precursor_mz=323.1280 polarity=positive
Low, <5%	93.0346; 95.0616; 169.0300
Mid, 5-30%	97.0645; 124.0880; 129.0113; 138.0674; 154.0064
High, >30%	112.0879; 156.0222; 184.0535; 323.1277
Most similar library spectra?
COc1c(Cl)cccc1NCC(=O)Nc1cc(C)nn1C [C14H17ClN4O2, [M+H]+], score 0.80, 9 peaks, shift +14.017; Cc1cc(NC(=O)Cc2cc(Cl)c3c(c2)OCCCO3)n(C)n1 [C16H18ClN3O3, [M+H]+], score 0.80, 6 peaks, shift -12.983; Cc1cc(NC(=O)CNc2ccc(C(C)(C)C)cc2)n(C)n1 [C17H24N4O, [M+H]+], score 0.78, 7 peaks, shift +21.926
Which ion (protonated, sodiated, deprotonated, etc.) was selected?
[M+H]+
Which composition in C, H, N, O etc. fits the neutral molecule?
C15H19ClN4O2
Annotation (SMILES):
CCOc1c(Cl)cccc1NCC(=O)Nc1cc(C)nn1C
Which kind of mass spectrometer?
Bruker timsTOF Pro 2
Energy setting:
stepped 20/40/60 eV
Collision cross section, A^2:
174.5
